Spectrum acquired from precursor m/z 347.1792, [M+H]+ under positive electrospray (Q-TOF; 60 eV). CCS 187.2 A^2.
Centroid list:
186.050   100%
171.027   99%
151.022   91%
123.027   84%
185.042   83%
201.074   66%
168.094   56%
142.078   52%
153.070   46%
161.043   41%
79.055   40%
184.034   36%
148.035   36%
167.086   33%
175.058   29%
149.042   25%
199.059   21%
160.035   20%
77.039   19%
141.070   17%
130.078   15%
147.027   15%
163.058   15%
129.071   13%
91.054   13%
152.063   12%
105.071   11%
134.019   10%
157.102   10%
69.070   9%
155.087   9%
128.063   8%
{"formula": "C19H26N2O2S", "smiles": "Cc1ccc(SC2CCCC2)c(C(=O)NC2CCC(=O)N(C)C2)c1"}
